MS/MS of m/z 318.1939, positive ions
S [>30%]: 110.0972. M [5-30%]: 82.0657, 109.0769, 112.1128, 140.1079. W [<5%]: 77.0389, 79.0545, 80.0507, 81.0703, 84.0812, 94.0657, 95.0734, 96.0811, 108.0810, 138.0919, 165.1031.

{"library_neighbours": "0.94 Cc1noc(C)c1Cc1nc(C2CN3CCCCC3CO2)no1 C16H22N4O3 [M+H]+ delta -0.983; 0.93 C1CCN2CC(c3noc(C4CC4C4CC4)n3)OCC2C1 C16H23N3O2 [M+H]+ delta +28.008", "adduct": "[M+H]+", "formula": "C16H23N5O2", "smiles": "Cc1cc(C)n(Cc2nc(C3CN4CCCCC4CO3)no2)n1", "instrument": "Bruker timsTOF Pro 2", "collision_energy": "60 eV", "ccs": "184.9"}
